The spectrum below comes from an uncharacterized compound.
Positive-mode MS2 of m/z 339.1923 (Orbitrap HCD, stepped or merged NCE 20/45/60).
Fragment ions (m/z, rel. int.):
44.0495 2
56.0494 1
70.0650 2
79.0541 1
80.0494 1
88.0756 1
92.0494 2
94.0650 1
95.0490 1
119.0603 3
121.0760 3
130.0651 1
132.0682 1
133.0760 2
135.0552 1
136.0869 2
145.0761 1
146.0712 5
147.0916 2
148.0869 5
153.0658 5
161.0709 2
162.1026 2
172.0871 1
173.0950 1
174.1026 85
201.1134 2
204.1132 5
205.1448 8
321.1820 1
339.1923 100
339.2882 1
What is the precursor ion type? [M+H]+. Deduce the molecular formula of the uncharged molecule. C18H22N6O. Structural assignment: CN(C(=O)c1cc(C2CC2)[nH]n1)C1CN(c2cc3c(nn2)CCC3)C1. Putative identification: N-(1-{5H,6H,7H-cyclopenta[c]pyridazin-3-yl}azetidin-3-yl)-3-cyclopropyl-N-methyl-1H-pyrazole-5-carboxamide.
